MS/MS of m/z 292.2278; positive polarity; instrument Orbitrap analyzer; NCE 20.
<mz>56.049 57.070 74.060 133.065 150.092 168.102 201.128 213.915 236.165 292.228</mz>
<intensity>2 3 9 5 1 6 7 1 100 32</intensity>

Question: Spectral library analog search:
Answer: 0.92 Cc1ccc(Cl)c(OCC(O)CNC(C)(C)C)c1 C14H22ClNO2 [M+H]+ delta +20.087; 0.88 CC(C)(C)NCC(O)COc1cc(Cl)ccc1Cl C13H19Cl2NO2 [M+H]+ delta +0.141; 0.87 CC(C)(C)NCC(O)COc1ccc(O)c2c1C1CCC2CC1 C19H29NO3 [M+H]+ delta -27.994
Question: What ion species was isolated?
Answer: [M+H]+
Question: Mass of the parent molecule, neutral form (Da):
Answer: 291.2198
Question: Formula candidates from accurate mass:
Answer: C11H29N7S (0.0 ppm), C15H30FNO3 (-1.5 ppm), C18H29NO2 (+2.4 ppm)
Question: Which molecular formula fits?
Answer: C18H29NO2
Question: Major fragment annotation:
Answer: 236.165 C14H22NO2+, 201.128 C14H17O+, 168.102 C9H14NO2+, 133.065 C9H9O+, 74.060 C3H8NO+
Question: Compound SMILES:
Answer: c1(C2CCCC2)ccccc1OCC(O)CNC(C)(C)C
Question: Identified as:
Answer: penbutolol
